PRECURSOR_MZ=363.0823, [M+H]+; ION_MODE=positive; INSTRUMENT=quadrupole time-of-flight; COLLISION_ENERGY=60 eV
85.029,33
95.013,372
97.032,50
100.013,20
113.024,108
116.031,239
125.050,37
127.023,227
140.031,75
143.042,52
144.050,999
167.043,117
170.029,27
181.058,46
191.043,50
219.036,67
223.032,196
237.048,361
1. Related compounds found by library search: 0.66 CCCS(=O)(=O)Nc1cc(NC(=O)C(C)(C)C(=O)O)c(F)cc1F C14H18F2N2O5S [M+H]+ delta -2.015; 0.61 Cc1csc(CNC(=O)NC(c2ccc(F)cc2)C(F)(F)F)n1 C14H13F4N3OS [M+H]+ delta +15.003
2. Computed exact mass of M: 362.0748
3. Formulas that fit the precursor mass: C14H16F2N2O5S (+0.6 ppm), C10H15N6O7P (+2.9 ppm), C12H15F5N2O3S (+7.4 ppm), C18H16FO5P (+8.5 ppm); 143 CHNOPSFCl formulas within 10 ppm
4. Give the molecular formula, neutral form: C14H16F2N2O5S
5. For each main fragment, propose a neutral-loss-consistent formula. 219.036 C11H5F2N2O+, 191.043 C10H5F2N2+, 143.042 C6H5F2N2+, 140.031 C7H4F2N+, 95.013 C5H3O2+
6. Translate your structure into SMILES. CCCS(=O)(=O)Nc1cc(NC(=O)C2(C(=O)O)CC2)c(F)cc1F
7. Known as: 1-{[2,4-difluoro-5-(propane-1-sulfonamido)phenyl]carbamoyl}cyclopropane-1-carboxylic acid
